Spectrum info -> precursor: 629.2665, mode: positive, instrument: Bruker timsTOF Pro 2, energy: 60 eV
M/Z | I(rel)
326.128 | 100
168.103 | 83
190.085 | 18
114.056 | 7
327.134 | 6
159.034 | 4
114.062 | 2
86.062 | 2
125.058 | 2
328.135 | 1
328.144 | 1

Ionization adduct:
[2M+Na]+
Neutral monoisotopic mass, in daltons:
303.1383
Which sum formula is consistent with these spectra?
C16H18FN3O2
Give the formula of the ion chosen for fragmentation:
C32H36F2N6NaO4+
Structural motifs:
amide, benzene ring, aryl fluoride
Name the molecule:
N-cyclobutyl-3-[3-(4-fluorophenyl)-1,2,4-oxadiazol-5-yl]-N-methylpropanamide
Structure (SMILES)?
CN(C(=O)CCc1nc(-c2ccc(F)cc2)no1)C1CCC1
